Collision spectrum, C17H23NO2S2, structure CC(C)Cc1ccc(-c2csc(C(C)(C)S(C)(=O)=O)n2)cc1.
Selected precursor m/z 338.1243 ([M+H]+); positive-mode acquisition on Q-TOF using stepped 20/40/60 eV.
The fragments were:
strong (>30%): 258.132 [C16H20NS+] 259.139 [C16H21NS+]
medium (5-30%): 202.069 [C12H12NS+] 244.116 [C15H18NS+] 215.077 [C13H13NS+] 338.124 [C17H24NO2S2+] 147.027 148.034 188.054
weak (<5%): 135.027 201.061 [C12H11NS+] 261.136 214.069 [C13H12NS+] 91.054 [C7H7+] 115.055 [C9H7+]
Collision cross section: 184.3
